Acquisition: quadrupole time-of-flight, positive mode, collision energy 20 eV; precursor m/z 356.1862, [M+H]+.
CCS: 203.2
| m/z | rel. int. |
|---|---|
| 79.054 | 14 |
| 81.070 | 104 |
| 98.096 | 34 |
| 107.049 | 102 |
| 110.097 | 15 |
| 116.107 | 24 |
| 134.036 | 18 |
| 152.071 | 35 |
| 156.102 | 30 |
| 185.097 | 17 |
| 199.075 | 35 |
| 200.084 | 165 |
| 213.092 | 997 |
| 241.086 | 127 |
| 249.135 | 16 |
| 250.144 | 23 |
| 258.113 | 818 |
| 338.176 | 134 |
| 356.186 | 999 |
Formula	C21H25NO4
Smiles	Cc1ccc(Oc2ccc(OCC(=O)NC3CCC(O)CC3)cc2)cc1
